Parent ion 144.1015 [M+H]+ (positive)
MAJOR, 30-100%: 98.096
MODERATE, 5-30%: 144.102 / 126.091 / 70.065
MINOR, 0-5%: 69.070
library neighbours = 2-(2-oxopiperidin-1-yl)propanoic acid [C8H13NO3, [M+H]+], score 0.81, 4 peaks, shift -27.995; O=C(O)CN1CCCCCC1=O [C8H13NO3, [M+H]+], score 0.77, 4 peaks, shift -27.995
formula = C7H13NO2
fragments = 126.091 C7H12NO+, 98.096 C6H12N+, 70.065 C4H8N+
neutral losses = H2O (water) to 126.091; CH2O2 (formic acid (or H2O + CO)) to 98.096
name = 3-Methylpiperidine-3-carboxylic acid
smiles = CC1(C(=O)O)CCCNC1
instrument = Orbitrap ID-X
collision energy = NCE 30%
